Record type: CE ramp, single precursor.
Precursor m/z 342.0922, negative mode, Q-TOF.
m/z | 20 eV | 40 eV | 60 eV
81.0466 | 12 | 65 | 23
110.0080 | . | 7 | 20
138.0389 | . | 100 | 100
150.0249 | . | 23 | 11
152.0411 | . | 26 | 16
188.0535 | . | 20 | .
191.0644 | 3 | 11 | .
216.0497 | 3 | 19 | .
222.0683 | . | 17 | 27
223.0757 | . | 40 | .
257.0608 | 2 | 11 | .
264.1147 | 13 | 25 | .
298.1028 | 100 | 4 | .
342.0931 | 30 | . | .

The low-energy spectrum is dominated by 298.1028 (C16H16N3OS-), the high-energy spectrum by 138.0389 (C7H8NS-).
Which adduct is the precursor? [M-H]-
What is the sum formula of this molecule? C17H17N3O3S
Structure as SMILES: c1(C(=O)O)ccc(C(=O)N(CC=C)c2nc3c(s2)CCCC3)nc1
